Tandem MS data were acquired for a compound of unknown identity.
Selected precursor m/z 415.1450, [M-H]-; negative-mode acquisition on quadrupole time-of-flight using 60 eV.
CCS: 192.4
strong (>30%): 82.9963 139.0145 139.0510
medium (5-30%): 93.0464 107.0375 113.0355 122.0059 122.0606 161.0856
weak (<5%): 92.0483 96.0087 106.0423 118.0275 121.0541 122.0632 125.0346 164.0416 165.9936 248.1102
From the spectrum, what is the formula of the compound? C20H24N4O4S
Structural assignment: COc1cccc(N2CCN(C(=O)CNC(=O)CNC(=O)c3cccs3)CC2)c1
Compound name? N-{2-[4-(3-methoxyphenyl)piperazin-1-yl]-2-oxoethyl}-2-[(thiophen-2-yl)formamido]acetamide
